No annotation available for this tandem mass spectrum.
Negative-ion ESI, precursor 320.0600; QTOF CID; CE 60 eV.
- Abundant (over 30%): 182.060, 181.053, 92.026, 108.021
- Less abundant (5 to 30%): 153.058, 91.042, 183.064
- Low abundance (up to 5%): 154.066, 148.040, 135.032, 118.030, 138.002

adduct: [M-H]-
formula: C15H15NO5S
groups: ester; methoxy; aniline nitrogen; sulfonamide; benzene ring
smiles: COC(=O)c1ccc(NS(=O)(=O)c2ccc(OC)cc2)cc1
